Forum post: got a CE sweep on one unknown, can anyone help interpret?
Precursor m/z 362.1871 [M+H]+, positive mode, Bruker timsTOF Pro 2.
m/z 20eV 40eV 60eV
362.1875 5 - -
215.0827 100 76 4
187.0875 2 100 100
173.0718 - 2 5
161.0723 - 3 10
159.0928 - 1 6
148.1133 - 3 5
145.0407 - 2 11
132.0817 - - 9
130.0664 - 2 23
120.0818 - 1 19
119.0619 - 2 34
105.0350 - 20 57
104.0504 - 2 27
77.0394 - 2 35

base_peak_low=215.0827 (C12H11N2O2+); base_peak_high=187.0875 (C11H11N2O+)
Question: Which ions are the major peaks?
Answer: 215.0827 C12H11N2O2+, 187.0875 C11H11N2O+, 145.0407 C8H5N2O+, 130.0664 C9H8N+, 120.0818 C8H10N+, 119.0619 C7H7N2+, 104.0504 C7H6N+, 77.0394 C6H5+
Question: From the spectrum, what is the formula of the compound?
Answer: C22H23N3O2
Question: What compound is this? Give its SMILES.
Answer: Cc1cccc2c1N(C(=O)CCCc1nnc(-c3ccccc3)o1)CCC2
